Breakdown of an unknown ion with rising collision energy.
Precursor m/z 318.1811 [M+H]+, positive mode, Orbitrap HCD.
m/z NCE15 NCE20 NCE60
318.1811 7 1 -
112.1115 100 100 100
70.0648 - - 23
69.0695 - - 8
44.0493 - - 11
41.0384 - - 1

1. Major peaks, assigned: 112.1115 C7H14N+; 70.0648 C4H8N+; 44.0493 C2H6N+
2. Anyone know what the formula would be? C17H23N3O3
3. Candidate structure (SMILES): c1(-c2ccc(OC)c(OC)c2)noc(CN2CCC(C)CC2)n1
